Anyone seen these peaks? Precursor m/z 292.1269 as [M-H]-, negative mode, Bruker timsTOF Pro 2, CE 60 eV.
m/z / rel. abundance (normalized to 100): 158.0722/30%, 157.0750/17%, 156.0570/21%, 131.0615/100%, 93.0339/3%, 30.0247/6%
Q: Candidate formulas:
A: C15H17F2N3O (+0.7 ppm), C12H24ClN3OS (+4.5 ppm), C14H22ClF2NO (-5.5 ppm), C8H14F3N9 (+6.0 ppm), C10H20FN5O2S (+6.8 ppm); 20 CHNOPSFCl formulas within 10 ppm
Q: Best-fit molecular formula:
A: C15H17F2N3O
Q: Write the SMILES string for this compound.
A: Cc1ccc2ncnc(NC3CCCC(F)(F)C3O)c2c1
Q: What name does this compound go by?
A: rac-(1R,6S)-2,2-difluoro-6-[(6-methylquinazolin-4-yl)amino]cyclohexan-1-ol
